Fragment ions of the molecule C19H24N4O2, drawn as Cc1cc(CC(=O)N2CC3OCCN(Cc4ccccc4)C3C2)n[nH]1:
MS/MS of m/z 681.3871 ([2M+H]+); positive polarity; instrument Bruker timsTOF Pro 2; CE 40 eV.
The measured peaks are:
<MZ>129.103 219.153 219.182 341.197</MZ>
<intensity>4 6 3 100</intensity>
<annotation>"C6H13N2O+" "" "" "C19H25N4O2+"</annotation>
CCS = 269.4
